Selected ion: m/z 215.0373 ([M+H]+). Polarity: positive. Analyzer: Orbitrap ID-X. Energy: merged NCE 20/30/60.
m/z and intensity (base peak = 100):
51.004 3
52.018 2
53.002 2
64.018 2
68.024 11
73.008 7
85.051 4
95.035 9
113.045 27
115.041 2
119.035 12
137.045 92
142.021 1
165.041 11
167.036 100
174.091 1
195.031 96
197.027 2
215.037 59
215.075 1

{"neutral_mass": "214.0302", "fragments": "195.031 C7H4FN4O2+, 167.036 C6H4FN4O+, 165.041 C6H5N4O2+, 137.045 C5H5N4O+, 119.035 C5H3N4+", "formula": "C7H4F2N4O2", "smiles": "O=C(O)c1cnc2ncnn2c1C(F)F"}
